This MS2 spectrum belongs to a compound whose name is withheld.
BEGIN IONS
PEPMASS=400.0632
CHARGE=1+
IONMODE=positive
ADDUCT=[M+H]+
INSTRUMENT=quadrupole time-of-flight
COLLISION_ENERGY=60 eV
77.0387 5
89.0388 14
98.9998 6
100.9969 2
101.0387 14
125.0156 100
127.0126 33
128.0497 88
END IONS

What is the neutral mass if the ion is [M+H]+? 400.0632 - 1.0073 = 399.0559 Da.
Searched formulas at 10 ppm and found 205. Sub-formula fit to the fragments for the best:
C16H8ClF2N9 0.0 ppm, 100%
C15H17N3O6S2 +0.1 ppm, 100%
C18H14ClN5O2S +0.6 ppm, 99%
Product-ion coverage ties C18H14ClN5O2S with C16H8ClF2N9; formula assigned as C18H14ClN5O2S (+0.6 ppm, RDBE 14).
Observed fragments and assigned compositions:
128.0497 C9H6N+, loss of C9H9ClN4O2S
125.0156 C7H6Cl+, loss of C11H9N5O2S; chlorobenzyl
89.0388 C7H5+, loss of C11H10ClN5O2S
77.0387 C6H5+, loss of C12H10ClN5O2S; phenyl
Best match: N-{1-[(4-chlorophenyl)methyl]-1H-1,2,4-triazol-3-yl}quinoline-8-sulfonamide (C18H14ClN5O2S), SMILES O=S(=O)(Nc1ncn(Cc2ccc(Cl)cc2)n1)c1cccc2cccnc12
